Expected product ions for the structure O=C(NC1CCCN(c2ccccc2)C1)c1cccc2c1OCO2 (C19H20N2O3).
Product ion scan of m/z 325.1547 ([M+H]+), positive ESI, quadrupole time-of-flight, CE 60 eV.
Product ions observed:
- 77.039; I=58 "C6H5+"
- 104.050; I=100 "C7H6N+"
- 118.066; I=53 "C8H8N+"
- 130.066; I=64 "C9H8N+"
- 132.082; I=76 "C9H10N+"
- 149.024; I=96 "C8H5O3+"
- 158.097; I=64 "C11H12N+"
- 160.113; I=54 "C11H14N+"
